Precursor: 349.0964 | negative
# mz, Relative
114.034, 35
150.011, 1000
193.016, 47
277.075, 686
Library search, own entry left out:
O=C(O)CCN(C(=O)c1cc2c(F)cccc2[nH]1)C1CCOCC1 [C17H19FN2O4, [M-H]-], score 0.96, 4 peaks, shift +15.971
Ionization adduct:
[M-H]-
Determine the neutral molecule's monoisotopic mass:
350.1033
Formulas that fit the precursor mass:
C17H19ClN2O4 (+1.0 ppm), C16H14N8S (-7.2 ppm), C12H21F3O6S (+7.4 ppm), C18H17F3N2S (-7.9 ppm), C12H25ClF2N2OS2 (-8.0 ppm); 104 CHNOPSFCl formulas within 10 ppm
Top-ranked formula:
C17H19ClN2O4
Unsaturation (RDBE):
9
Structure, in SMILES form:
O=C(O)CCN(CC1CCCO1)C(=O)c1cc2ccc(Cl)cc2[nH]1
Name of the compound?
3-[1-(6-chloro-1H-indol-2-yl)-N-[(oxolan-2-yl)methyl]formamido]propanoic acid
Which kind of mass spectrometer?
Bruker timsTOF Pro 2
Collision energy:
40 eV
CCS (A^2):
254.5
